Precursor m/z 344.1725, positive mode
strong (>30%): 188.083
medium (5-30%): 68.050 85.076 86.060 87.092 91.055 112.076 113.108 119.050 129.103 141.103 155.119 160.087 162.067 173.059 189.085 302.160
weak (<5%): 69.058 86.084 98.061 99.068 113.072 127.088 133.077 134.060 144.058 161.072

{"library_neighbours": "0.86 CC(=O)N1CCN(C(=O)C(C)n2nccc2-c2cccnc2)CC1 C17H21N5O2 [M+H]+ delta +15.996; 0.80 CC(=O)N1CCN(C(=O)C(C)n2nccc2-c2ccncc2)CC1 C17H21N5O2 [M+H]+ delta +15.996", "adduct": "[M+H]+", "formula": "C17H21N5O3", "smiles": "CC(=O)N1CCN(C(=O)C(C)Oc2cccc(-n3cncn3)c2)CC1", "instrument": "Bruker timsTOF Pro 2", "collision_energy": "40 eV", "ccs": "172.0"}
